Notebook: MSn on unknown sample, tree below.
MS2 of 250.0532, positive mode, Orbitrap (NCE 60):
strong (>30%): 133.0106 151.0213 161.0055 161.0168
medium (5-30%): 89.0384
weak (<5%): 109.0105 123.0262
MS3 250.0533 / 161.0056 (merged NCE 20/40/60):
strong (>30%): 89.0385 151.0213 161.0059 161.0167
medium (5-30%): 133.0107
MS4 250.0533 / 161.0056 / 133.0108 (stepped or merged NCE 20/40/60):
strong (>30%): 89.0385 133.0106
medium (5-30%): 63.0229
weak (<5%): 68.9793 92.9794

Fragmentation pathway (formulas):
C12H12NO3S+, minus C3H7NO2 gives C9H5OS+, minus CO gives C8H5S+
adduct: [M+H]+
formula: C12H11NO3S
smiles: c12ccsc1ccc(C(=O)NC(C)C(=O)O)c2
